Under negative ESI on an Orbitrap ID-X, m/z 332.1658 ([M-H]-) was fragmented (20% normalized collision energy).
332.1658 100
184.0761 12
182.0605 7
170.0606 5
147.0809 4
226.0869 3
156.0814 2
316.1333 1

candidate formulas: C22H23NO2 (+0.6 ppm), C19H24FNO3 (-2.8 ppm), C11H26ClF2N5O2 (-3.7 ppm), C17H23F4NO (+4.5 ppm), C12H24FN7OS (-4.9 ppm); 16 CHNOPSFCl formulas within 5 ppm
formula: C22H23NO2
smiles: CC(O)(CCc1ccccc1)CNC(=O)c1cccc2ccccc12
